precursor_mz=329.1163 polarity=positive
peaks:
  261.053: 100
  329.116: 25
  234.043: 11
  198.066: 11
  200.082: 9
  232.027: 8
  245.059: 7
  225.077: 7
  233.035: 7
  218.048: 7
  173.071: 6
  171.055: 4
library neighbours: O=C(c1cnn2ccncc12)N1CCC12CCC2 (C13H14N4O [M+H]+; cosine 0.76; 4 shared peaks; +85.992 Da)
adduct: [M+H]+
formula: C17H17ClN4O
fragments: 261.053 C12H10ClN4O+; 234.043 C11H9ClN3O+; 198.066 C11H8N3O+
rdbe: 11
groups: lactam; aniline nitrogen; benzene ring; pyrimidine; aryl chloride
smiles: CN1C(=O)c2ccccc2N(C2CCCC2)c2nc(Cl)ncc21
instrument: Orbitrap ID-X, MSn scans merged into one pseudo-MS2
collision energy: NCE 20/30/40/60 merged
